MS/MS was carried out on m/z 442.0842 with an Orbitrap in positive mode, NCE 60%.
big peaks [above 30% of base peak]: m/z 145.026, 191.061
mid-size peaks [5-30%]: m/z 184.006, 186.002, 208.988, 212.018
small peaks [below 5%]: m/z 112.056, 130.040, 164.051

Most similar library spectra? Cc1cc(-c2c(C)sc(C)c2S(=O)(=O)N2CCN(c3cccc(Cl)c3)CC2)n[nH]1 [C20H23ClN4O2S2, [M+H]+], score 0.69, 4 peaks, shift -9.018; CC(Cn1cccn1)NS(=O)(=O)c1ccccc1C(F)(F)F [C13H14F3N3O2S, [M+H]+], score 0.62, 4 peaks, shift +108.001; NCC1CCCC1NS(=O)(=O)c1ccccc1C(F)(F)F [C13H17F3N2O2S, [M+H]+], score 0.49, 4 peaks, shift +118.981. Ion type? [M+H]+. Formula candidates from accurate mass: C19H15F4N3O3S (-0.2 ppm), C25H16NO5P (+0.7 ppm), C27H17ClFNS (+3.4 ppm); 148 CHNOPSFCl formulas within 5 ppm. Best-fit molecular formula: C19H15F4N3O3S. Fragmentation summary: 212.018 C9H7FNO2S+; 208.988 C7H4F3O2S+; 191.061 C10H8FN2O+; 186.002 C7H5FNO2S+; 145.026 C7H4F3+. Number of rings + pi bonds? 12. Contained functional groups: sulfonamide; benzene ring; trifluoromethyl; aryl fluoride. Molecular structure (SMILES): O=S(=O)(NCCOc1ccc(-c2ccc(F)cc2)nn1)c1ccccc1C(F)(F)F.
